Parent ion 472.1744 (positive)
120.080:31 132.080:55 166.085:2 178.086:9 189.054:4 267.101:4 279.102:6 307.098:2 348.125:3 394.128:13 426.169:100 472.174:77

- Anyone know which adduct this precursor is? [M+H]+
- Candidate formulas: C20H30Cl2F3N3O2 (+0.9 ppm), C20H29N3O8S (-0.9 ppm), C28H25NO6 (-2.3 ppm), C17H30FN3O9S (-3.3 ppm); 128 CHNOPSFCl formulas within 5 ppm
- Formula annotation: C28H25NO6
- Are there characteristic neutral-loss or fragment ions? 120.080 = phenylalanine immonium
- What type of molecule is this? Amino acids, peptides, and analogues
- Structure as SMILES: C(=O)(COc1ccc2c(C)c(Cc3ccccc3)c(=O)oc2c1)NC(Cc1ccccc1)C(=O)O
- Which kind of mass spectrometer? Orbitrap ID-X
- Collision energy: NCE 20%
